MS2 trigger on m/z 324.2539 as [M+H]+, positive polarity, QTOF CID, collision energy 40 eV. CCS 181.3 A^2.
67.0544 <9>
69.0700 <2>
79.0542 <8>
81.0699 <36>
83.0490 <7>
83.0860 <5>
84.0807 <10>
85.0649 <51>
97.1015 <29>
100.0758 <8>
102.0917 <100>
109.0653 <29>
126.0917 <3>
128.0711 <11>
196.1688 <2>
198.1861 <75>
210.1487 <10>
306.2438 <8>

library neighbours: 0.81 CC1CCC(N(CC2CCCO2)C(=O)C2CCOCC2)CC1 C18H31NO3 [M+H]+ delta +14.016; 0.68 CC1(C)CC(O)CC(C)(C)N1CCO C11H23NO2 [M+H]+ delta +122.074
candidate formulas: C19H33NO3 (+1.8 ppm), C17H35F2NS (+2.5 ppm), C13H34N5O2P (+5.0 ppm), C17H30FN5 (-5.9 ppm), C14H31F2N5O (-9.4 ppm); 10 CHNOPSFCl formulas within 10 ppm
formula: C19H33NO3
fragments: 210.1487 C12H20NO2+, 198.1861 C12H24NO+, 128.0711 C6H10NO2+, 109.0653 C7H9O+, 102.0917 C5H12NO+, 97.1015 C7H13+, 85.0649 C5H9O+, 81.0699 C6H9+
groups: amide, alcohol
smiles: C1CCC(CN(C(=O)CC2(O)CCCC2)C2CCC(C)CC2)O1
